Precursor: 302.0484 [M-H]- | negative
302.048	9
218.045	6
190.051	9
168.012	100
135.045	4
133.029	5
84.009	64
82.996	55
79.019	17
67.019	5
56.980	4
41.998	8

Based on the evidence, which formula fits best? C15H13NO4S
Write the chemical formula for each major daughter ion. 190.051 C10H8NO3-; 168.012 C7H6NO2S-; 84.009 C3H2NO2-; 82.996 C4H3S-; 79.019 C5H3O-
Can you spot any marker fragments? 41.998 = cyanate
Translate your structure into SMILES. O=C(NCC(O)c1ccc(-c2ccco2)o1)c1cccs1
MS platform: Orbitrap ID-X, MSn scans merged into one pseudo-MS2
CE: stepped or merged NCE 20/30/40/60
